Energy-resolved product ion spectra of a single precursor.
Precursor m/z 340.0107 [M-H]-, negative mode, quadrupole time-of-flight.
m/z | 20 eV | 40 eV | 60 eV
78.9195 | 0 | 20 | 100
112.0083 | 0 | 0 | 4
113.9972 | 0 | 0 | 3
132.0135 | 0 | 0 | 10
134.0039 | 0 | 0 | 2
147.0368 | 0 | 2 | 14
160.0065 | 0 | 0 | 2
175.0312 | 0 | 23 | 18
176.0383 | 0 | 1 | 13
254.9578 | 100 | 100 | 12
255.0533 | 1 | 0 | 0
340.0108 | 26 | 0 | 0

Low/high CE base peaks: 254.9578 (C9H5BrFN2O-) / 78.9195 (Br-).
List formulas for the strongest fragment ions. 254.9578 C9H5BrFN2O-, 175.0312 C9H4FN2O-, 147.0368 C8H4FN2-, 132.0135 C7HFN2-, 78.9195 Br-
Which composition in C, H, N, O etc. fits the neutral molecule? C13H13BrFN3O2
Substance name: 2-(6-bromo-7-fluoro-4-oxo-3,4-dihydroquinazolin-2-yl)-N-(propan-2-yl)acetamide
Compound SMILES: CC(C)NC(=O)Cc1nc2cc(F)c(Br)cc2c(=O)[nH]1
